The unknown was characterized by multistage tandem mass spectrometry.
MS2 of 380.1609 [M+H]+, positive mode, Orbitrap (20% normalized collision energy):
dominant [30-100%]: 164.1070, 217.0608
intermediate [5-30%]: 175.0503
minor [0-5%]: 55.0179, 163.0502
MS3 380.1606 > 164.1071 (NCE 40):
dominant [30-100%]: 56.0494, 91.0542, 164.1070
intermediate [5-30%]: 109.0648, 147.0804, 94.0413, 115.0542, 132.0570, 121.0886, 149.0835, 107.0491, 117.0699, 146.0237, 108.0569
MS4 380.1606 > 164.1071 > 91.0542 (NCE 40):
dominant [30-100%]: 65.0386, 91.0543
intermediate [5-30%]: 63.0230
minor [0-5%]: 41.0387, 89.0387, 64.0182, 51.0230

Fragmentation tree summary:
C21H22N3O4+ -(C11H8N2O3)-> C10H14NO+ -(C3H7NO)-> C7H7+
Question: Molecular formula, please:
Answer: C21H21N3O4
Question: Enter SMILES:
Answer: COc1cccc(C2(NC(=O)CCn3c(=O)[nH]c(=O)c4ccccc43)CC2)c1
